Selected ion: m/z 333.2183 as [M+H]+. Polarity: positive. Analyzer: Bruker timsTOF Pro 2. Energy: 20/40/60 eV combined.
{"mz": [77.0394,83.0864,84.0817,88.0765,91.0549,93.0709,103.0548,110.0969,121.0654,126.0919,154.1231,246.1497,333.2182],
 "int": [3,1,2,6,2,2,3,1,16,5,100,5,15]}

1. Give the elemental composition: C19H28N2O3
2. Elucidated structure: CC(NC(=O)CC1(N2CCOCC2)CCCC1)c1cccc(O)c1
